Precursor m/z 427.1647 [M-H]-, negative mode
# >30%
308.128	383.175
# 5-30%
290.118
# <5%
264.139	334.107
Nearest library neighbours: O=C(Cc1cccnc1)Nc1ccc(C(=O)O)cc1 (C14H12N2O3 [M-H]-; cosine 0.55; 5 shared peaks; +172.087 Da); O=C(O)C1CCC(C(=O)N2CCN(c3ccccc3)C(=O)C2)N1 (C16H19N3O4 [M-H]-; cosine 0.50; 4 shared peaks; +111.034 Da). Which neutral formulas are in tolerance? C24H26F2N2OS (-3.3 ppm), C26H24N2O4 (-3.8 ppm), C19H38ClO2PS2 (-4.6 ppm); 84 CHNOPSFCl formulas within 5 ppm. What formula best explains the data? C26H24N2O4. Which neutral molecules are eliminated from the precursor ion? CO2 (carbon dioxide) to 383.175. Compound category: Organooxygen compounds / Carbonyl compounds. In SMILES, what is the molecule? O=C(Nc1ccccc1)Nc1ccc(-c2ccc(C(=O)C3CCCC3C(=O)O)cc2)cc1. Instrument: Orbitrap ID-X. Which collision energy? NCE 20.
